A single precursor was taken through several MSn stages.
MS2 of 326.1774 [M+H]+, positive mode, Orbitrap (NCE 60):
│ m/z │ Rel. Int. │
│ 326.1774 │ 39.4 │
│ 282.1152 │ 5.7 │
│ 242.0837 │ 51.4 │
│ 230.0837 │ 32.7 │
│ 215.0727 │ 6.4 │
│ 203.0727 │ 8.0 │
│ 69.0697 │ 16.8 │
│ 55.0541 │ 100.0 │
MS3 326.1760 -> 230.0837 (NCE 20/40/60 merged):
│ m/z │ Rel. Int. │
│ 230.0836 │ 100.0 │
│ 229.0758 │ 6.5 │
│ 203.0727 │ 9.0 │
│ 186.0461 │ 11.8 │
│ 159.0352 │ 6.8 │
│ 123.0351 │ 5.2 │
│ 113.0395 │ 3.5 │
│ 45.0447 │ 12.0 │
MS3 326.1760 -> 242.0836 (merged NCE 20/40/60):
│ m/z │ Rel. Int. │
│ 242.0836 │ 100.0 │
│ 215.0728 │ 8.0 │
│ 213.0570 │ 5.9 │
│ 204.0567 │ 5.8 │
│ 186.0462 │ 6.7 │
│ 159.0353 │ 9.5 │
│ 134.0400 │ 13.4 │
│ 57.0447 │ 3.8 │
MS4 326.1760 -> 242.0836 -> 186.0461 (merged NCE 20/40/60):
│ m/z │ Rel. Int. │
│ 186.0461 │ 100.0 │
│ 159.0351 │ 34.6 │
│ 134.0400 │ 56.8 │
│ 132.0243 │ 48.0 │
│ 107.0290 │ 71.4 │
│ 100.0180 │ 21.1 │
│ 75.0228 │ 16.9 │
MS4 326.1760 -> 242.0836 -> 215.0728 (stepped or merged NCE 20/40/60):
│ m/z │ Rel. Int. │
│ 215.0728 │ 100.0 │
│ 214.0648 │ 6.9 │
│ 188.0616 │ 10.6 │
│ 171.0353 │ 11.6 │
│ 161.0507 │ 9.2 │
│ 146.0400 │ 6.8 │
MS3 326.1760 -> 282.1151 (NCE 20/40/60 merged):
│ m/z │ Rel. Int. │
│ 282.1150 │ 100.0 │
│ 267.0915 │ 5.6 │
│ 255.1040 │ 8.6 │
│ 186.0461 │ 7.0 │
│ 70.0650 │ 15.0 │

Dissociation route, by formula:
C18H21FN5+ -(C7H12)-> C11H9FN5+
C18H21FN5+ -(C6H12)-> C12H9FN5+ -(C2H4N2)-> C10H5FN3+
C18H21FN5+ -(C6H12)-> C12H9FN5+ -(CHN)-> C11H8FN4+
C18H21FN5+ -(C3H8)-> C15H13FN5+
{"formula": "C18H20FN5", "smiles": "c1(F)ccc(-n2ncc3c(N4CC(C)CC(C)C4)ncnc32)cc1"}
